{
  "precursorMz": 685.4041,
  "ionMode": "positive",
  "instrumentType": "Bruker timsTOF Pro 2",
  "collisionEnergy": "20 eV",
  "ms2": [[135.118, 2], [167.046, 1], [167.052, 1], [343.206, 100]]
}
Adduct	[2M+H]+
Neutral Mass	342.1977
Formula	C17H30N2O3S
Smiles	C(CC)(NS(=O)(=O)N1CCOCC1)C12CC3CC(CC(C3)C1)C2
